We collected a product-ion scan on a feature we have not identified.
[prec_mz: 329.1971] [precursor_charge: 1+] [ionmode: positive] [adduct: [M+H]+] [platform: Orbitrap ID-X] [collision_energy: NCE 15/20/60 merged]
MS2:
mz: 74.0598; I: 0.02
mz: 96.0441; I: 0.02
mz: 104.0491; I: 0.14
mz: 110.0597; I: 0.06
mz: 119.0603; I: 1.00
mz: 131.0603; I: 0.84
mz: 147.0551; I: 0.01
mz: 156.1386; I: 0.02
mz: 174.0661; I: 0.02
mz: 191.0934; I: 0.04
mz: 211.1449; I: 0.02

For [M+H]+ the neutral molecule weighs 329.1971 - 1.0073 = 328.1898.
Filtering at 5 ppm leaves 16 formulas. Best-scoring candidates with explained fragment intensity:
C18H24N4O2 -0.3 ppm, 100%
C11H24N10S -2.4 ppm, 91%
C11H21FN10O +4.4 ppm, 99%
Result: C18H24N4O2 (-0.3 ppm, RDBE 9). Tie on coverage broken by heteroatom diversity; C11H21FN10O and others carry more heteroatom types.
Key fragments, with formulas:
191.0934 C9H11N4O+, loss of C9H14O
131.0603 C8H7N2+, loss of C10H18N2O2
119.0603 C7H7N2+, loss of C11H18N2O2
110.0597 C6H8NO+, loss of C12H17N3O
104.0491 C7H6N+, loss of C11H19N3O2
Substructures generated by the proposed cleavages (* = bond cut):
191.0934 *NC(=O)NCc1cnn2ccccc12
131.0603 *Cc1cnn2ccccc12
119.0603 *c1cnn2ccccc12
Solution: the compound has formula C18H24N4O2 and SMILES O=C(NCc1cnn2ccccc12)NC1CCOC2(CCCC2)C1.
